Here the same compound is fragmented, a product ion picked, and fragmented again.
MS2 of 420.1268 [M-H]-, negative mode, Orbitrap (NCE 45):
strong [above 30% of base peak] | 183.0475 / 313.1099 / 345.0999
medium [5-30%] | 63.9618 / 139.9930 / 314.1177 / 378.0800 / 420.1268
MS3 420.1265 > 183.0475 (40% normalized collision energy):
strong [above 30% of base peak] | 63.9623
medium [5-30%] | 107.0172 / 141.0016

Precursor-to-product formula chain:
C24H22NO4S- -(C15H11NO2)-> C9H11O2S-
Formula	C24H23NO4S
Smiles	Cc1ccc(NC(=O)c2ccc(S(=O)(=O)C(C)C)cc2)c(C(=O)c2ccccc2)c1
